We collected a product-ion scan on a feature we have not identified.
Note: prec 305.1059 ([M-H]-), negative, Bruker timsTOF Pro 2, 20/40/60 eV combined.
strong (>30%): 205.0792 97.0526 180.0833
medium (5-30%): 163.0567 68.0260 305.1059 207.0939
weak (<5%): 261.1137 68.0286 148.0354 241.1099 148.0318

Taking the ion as [M-H]-, the neutral mass is 305.1059 + 1.0073 = 306.1132 Da.
Taking C14H15FN4O3 from the 47 candidates at 10 ppm (+1.2 ppm error, RDBE 9).
Major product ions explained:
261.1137 C13H14FN4O-, loss of carbon dioxide (CO2)
180.0833 C10H11FNO-, loss of C4H3N3O2
163.0567 C10H8FO-, loss of C4H6N4O2
68.0260 C2H2N3-, loss of C12H12FNO3
Compound: CC(CC(=O)Nc1ncn(CC(=O)O)n1)c1ccc(F)cc1; Formula: C14H15FN4O3
